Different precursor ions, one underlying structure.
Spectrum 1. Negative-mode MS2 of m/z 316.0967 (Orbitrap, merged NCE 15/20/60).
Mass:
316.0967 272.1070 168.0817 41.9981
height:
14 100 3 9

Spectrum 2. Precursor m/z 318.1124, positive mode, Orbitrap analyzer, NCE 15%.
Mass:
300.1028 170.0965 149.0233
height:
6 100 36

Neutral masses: 317.1040 from 316.0967 as [M-H]-; 317.1051 from 318.1124 as [M+H]+.
FORMULA: C20H15NO3
FRAGMENTS: from the [M+H]+ precursor, 300.1028 C20H14NO2+; 170.0965 C12H12N+; 149.0233 C8H5O3+
SMILES: O=C(O)c1ccccc1C(=O)Nc1ccc(-c2ccccc2)cc1
NAME: Kartogenin
